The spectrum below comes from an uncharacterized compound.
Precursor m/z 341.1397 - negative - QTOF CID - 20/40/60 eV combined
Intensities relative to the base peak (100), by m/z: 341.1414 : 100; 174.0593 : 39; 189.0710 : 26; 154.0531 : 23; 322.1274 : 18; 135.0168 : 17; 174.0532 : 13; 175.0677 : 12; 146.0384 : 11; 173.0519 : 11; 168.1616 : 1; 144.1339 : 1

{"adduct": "[M-H]-", "formula": "C16H18F4N4", "name": "N-[(4-fluorophenyl)(1H-imidazol-2-yl)methyl]-1-(2,2,2-trifluoroethyl)pyrrolidin-3-amine", "smiles": "c1cc(C(NC2CCN(CC(F)(F)F)C2)c2ncc[nH]2)ccc1F"}
